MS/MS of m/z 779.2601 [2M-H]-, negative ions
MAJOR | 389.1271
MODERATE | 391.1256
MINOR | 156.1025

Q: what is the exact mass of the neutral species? 390.1346. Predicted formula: C20H23ClN2O4. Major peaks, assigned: 389.1271 C20H22ClN2O4-; 156.1025 C8H14NO2-. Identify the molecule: 3-(1-{3-[5-(4-chlorophenyl)-1,3-oxazol-2-yl]propanoyl}piperidin-3-yl)propanoic acid. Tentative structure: O=C(O)CCC1CCCN(C(=O)CCc2ncc(-c3ccc(Cl)cc3)o2)C1. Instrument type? Bruker timsTOF Pro 2. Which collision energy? 40 eV. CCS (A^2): 264.8.
